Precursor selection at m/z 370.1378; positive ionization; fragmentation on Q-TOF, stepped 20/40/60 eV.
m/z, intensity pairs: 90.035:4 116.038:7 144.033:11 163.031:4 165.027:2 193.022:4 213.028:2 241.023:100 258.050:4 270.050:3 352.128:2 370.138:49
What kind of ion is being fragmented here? [M+H]+. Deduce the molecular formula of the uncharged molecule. C17H18F3N3O3. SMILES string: CC1(CNC(=O)c2cccc(-c3noc(C(F)(F)F)n3)c2)CCOCC1.
